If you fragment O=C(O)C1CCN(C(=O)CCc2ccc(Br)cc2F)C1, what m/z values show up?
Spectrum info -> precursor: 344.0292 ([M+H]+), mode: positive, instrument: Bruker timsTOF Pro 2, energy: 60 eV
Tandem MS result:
dominant (above 30% of base peak): 122.053, 186.956
intermediate (5-30%): 70.065, 98.061, 102.047, 107.030, 108.037, 121.045, 200.971
minor (below 5%): 96.037, 101.038, 116.072
Ion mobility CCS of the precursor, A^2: 167.4
